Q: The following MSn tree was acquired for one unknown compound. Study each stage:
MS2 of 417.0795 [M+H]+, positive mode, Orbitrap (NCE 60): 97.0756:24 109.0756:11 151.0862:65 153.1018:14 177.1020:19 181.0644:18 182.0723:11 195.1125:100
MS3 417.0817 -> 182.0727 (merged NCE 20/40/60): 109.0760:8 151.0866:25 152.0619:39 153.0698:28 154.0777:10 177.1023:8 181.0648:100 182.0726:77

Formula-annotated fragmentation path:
C20H22BrN2O3+ -(C7H12BrN2O2)-> C13H10O+
formula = C20H21BrN2O3
smiles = CC(=O)c1c(C)nn(CC(O)COc2ccc3cc(Br)ccc3c2)c1C
